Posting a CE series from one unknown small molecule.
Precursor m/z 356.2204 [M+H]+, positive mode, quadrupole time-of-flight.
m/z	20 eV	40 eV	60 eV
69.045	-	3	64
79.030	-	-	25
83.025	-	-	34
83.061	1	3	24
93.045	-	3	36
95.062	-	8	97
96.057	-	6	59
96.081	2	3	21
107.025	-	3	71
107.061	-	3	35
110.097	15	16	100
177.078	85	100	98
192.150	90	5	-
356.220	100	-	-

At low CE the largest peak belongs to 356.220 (C18H26N7O+); by high CE, 110.097 (C7H12N+) is largest.
Formula:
C18H25N7O
Report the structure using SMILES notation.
Cc1noc2ncnc(N(C)CC3CCCN(C)C3c3ccnn3C)c12
